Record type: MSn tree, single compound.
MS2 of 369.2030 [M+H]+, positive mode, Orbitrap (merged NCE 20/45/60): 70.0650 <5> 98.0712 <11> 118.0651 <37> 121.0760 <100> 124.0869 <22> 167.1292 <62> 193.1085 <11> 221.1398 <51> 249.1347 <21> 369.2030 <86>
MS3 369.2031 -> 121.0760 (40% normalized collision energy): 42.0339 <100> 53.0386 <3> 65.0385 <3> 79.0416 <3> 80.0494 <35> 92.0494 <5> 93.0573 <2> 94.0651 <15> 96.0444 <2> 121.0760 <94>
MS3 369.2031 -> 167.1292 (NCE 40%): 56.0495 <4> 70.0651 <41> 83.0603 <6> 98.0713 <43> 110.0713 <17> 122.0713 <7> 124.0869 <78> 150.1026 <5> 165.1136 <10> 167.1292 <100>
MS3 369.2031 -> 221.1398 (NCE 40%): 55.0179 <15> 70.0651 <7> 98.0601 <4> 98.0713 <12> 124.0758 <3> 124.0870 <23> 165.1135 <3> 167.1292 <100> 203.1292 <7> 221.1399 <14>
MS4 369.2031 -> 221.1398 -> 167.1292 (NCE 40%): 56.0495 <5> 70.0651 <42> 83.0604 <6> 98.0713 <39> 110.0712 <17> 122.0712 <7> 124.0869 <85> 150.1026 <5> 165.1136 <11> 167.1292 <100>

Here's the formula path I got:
C19H25N6O2+ -(C12H16N4O2)-> C7H9N2+
C19H25N6O2+ -(C11H10N2O2)-> C8H15N4+
C19H25N6O2+ -(C8H8N2O)-> C11H17N4O+ -(C3H2O)-> C8H15N4+
Which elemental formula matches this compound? C19H24N6O2. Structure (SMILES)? CN1C(=O)CC(C(=O)N2CCN(c3nccn3C)CC2)C1c1cccnc1.
